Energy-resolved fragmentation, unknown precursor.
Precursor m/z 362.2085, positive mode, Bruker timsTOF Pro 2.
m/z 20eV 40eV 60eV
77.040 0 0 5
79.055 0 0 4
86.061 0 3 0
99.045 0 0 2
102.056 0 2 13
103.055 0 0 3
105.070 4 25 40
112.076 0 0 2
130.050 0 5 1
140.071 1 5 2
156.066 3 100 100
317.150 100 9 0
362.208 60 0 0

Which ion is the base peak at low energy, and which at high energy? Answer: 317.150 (C17H21N2O4+) and 156.066 (C7H10NO3+), respectively.
{"adduct": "[M+H]+", "fragments": "317.150 C17H21N2O4+; 156.066 C7H10NO3+; 105.070 C8H9+; 102.056 C4H8NO2+", "formula": "C19H27N3O4", "smiles": "Cc1ccc(CN2CC(C(=O)N(CCN(C)C)CC(=O)O)CC2=O)cc1"}
